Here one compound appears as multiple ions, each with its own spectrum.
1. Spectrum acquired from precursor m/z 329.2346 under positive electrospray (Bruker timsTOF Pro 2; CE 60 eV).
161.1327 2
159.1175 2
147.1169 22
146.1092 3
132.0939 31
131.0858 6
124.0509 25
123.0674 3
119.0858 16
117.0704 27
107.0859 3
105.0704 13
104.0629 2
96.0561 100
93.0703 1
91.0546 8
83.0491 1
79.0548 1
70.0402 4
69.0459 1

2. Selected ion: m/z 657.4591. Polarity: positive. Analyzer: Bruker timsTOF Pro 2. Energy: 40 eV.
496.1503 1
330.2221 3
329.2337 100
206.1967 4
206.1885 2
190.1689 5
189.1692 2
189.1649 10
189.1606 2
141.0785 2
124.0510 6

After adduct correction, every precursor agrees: 328.2273 from 329.2346 as [M+H]+, 328.2259 from 657.4591 as [2M+H]+.
- Deduce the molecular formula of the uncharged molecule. C19H28N4O
- Major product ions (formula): from the [M+H]+ precursor, 132.0939 C10H12+; 124.0509 C5H6N3O+; 119.0858 C9H11+; 117.0704 C9H9+; 96.0561 C4H6N3+
- Structural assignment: CC(C)(C)c1ccc(C(C)(C)CNC(=O)CCc2nnc[nH]2)cc1
